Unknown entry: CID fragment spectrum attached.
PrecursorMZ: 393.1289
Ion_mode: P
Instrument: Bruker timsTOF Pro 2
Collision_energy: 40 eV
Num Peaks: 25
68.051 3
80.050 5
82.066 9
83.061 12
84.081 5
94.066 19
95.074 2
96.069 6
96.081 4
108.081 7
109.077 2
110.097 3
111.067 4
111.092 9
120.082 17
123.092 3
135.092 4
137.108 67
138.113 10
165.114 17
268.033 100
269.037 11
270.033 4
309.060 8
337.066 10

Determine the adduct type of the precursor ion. [M+H]+
What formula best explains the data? C18H25BrN4O
Structure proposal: n1nn(C(C)(C)C)cc1CN1CCC(Oc2cccc(Br)c2)CC1
